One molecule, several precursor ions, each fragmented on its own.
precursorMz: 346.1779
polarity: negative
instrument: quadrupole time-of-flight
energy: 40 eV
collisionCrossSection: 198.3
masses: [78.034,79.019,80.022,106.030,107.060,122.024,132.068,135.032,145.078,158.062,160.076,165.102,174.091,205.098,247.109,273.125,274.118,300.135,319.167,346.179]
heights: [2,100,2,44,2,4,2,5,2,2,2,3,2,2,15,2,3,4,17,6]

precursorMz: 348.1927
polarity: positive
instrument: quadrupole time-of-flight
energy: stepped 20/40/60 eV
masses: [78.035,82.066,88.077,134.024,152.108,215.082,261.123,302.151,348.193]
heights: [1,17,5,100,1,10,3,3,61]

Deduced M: 347.1852 from 346.1779 as [M-H]-; 347.1854 from 348.1927 as [M+H]+.
Formula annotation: C18H25N3O4
Main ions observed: from the [M-H]- precursor, 319.167 C17H23N2O4-; 247.109 C13H15N2O3-; 135.032 C7H5NO2-; 106.030 C6H4NO-; 79.019 C5H3O-
In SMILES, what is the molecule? C1C(OCC)CC1(CNC(=O)c1cc(C#N)oc1C)N1CCOCC1
